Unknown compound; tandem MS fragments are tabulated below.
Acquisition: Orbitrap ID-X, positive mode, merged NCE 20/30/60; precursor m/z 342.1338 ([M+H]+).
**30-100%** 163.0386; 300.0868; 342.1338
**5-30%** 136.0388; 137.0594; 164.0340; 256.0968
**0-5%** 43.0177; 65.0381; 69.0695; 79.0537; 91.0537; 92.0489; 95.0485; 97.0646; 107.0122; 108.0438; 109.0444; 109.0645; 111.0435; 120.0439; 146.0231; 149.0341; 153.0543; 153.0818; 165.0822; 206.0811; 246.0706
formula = C19H19NO5
name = isopropyl 4-[(2,3-dihydro-1,4-benzodioxin-6-ylcarbonyl)amino]benzoate
smiles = CC(C)OC(=O)c1ccc(NC(=O)c2ccc3c(c2)OCCO3)cc1
